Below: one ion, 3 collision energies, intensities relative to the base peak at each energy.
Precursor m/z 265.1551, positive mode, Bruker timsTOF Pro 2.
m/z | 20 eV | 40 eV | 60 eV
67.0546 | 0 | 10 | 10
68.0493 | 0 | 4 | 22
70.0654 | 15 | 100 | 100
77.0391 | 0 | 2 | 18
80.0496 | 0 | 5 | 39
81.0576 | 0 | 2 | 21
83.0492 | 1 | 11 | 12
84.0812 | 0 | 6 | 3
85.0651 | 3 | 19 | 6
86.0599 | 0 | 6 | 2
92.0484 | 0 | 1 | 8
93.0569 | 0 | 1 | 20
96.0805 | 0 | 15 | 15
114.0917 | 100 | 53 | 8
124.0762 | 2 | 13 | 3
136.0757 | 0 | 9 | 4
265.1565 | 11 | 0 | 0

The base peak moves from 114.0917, C6H12NO+, at the lowest energy to 70.0654, C4H8N+, at the highest.
Note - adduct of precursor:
[M+H]+
MS2 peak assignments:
124.0762 C7H10NO+; 114.0917 C6H12NO+; 96.0805 C6H10N+; 93.0569 C6H7N+; 85.0651 C5H9O+; 83.0492 C5H7O+; 81.0576 C5H7N+; 80.0496 C5H6N+
Q: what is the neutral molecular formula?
C14H20N2O3
SMILES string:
COc1cccc(NC(=O)CNCC2CCCO2)c1
